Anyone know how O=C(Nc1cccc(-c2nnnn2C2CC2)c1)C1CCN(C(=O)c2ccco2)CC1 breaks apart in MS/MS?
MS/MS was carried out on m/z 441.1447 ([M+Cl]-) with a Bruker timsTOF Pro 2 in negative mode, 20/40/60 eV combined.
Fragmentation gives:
{110.025 ... 0.06 [C5H4NO2-]; 117.046 ... 0.07; 131.049 ... 0.03 [C9H7O-]; 158.034 ... 0.03; 172.088 ... 0.19; 204.066 ... 0.04; 266.133 ... 0.03; 322.119 ... 0.12; 377.162 ... 0.10; 405.168 ... 1.00 [C21H21N6O3-]; 441.141 ... 0.04}
Collision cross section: 210.6
